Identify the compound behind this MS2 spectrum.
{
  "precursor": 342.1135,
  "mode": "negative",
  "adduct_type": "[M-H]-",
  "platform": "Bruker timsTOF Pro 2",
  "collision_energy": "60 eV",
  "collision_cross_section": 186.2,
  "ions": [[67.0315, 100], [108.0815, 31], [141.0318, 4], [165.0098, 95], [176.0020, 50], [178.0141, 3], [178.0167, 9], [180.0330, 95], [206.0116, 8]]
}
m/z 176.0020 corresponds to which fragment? C8H3ClN3-
Molecular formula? C17H18ClN5O
Hydrogen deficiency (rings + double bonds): 11
Compound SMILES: Cn1c(NC(=O)c2ccnn2C2CCCC2)nc2cc(Cl)ccc21
